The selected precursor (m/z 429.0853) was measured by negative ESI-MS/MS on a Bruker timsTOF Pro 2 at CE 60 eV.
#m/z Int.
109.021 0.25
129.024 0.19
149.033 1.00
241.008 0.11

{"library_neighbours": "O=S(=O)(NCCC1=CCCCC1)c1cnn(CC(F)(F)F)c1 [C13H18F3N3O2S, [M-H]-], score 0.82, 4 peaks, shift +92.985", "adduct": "[M+HCOO]-", "neutral_mass": "384.0868", "candidate_formulas": "C16H15F3N4O2S (+0.8 ppm), C15H20ClF3N2O2S (-3.9 ppm), C12H24Cl2F2N2O3S (+4.7 ppm), C8H23Cl2FN8S2 (+5.9 ppm), C15H20Cl2F6 (+6.4 ppm); 184 CHNOPSFCl formulas within 10 ppm", "formula": "C16H15F3N4O2S", "fragments": "149.033 C5H4F3N2-, 109.021 C5H2FN2-", "rdbe": "10", "smiles": "C(F)(F)(F)c1nn(C)cc1S(=O)(=O)N1CCn2c(cc3ccccc32)C1"}
